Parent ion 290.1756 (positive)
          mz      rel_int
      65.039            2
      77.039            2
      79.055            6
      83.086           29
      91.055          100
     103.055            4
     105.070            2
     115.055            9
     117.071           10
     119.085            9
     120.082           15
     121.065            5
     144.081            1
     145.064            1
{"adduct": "[M+H]+", "formula": "C17H23NO3", "precursor_ion": "C17H24NO3+", "groups": "carboxylic acid; amide; benzene ring", "smiles": "c1cccc(C(C)(CC(=O)NC2CCCCC2)C(=O)O)c1", "instrument": "Bruker timsTOF Pro 2", "collision_energy": "60 eV", "ccs": "167.1"}
